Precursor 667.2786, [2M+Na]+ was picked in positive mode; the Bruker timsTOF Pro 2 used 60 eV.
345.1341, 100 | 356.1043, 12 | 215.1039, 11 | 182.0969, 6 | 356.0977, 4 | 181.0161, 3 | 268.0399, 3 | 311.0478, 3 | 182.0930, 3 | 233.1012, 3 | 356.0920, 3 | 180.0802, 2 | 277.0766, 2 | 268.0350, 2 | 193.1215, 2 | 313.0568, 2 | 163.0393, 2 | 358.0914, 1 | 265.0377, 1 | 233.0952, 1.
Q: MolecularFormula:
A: C15H19FN4O3
Q: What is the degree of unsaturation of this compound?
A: 8
Q: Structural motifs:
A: urea, benzene ring, aryl fluoride
Q: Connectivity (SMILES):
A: CCC(CNC(=O)NCc1noc(C)n1)Oc1cccc(F)c1
Q: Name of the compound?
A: 1-[2-(3-fluorophenoxy)butyl]-3-[(5-methyl-1,2,4-oxadiazol-3-yl)methyl]urea
